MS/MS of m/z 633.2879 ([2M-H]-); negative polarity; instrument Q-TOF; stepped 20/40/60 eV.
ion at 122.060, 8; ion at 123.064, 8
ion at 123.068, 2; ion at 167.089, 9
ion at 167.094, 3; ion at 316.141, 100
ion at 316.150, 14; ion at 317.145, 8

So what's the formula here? C15H19N5O3. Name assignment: 3-[(3S,4S)-3-methoxy-4-(1H-1,2,3-triazol-4-yl)pyrrolidine-1-carbonyl]-4,5,6,7-tetrahydro-1,2-benzoxazole. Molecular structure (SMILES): COC1CN(C(=O)c2noc3c2CCCC3)CC1c1c[nH]nn1.
